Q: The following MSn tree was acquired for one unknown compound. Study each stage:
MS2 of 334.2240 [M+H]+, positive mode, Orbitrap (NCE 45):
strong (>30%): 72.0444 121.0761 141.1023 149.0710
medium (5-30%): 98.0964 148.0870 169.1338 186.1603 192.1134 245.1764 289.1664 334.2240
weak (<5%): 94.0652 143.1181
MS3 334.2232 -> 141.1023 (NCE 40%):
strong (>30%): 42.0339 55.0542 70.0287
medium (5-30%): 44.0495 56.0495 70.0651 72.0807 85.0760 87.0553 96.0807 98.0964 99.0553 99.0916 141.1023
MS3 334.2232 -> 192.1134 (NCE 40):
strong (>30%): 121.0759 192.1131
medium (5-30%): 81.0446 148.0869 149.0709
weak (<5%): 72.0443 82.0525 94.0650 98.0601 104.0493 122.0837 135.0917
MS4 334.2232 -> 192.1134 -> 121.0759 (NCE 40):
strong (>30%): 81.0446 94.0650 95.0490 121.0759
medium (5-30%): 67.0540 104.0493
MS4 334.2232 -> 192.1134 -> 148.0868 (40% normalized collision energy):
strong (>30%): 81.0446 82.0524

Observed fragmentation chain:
C17H28N5O2+ -(C10H15N3O)-> C7H13N2O+
C17H28N5O2+ -(C7H14N2O)-> C10H14N3O+ -(C3H5NO)-> C7H9N2+
C17H28N5O2+ -(C7H14N2O)-> C10H14N3O+ -(C2H4O)-> C8H10N3+
FORMULA: C17H27N5O2
SMILES: CN(C)C(=O)N1CCN(C(=O)C2CCn3cncc3C2)C(C)(C)C1
